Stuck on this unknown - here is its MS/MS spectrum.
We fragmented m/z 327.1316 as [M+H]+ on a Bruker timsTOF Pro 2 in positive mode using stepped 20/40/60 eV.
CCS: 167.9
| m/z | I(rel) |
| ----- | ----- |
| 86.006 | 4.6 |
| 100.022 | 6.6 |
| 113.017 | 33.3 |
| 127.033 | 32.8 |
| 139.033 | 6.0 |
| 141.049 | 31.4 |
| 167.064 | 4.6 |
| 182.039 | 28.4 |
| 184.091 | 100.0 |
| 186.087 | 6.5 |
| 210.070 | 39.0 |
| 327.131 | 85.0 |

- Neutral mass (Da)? 326.1235
- Formula, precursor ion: C14H23N4OS2+
- Main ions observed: 210.070 C9H12N3OS+, 184.091 C8H14N3S+, 141.049 C6H9N2S+, 127.033 C5H7N2S+, 113.017 C4H5N2S+
- The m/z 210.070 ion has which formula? C9H12N3OS+
- Which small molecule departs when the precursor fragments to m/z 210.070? C5H11NS
- Give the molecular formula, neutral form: C14H22N4OS2
- Sum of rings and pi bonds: 6
- Functional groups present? urea; thioether; thiazole
- Annotated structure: O=C(NCC1CCSC1)N1CCCN(c2nccs2)CC1
- Name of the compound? 4-(1,3-thiazol-2-yl)-N-[(thiolan-3-yl)methyl]-1,4-diazepane-1-carboxamide
